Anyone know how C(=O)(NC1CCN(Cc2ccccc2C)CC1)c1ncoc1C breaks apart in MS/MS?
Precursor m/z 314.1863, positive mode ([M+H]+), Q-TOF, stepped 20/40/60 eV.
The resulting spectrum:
strong at m/z 105.0705 [C8H9+] 314.1867 [C18H24N3O2+].
medium at m/z 77.0391 [C6H5+] 79.0547 [C6H7+] 103.0548 [C8H7+] 188.1438 [C13H18N+].
weak at m/z 82.0656 [C5H8N+].
Collision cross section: 173.8
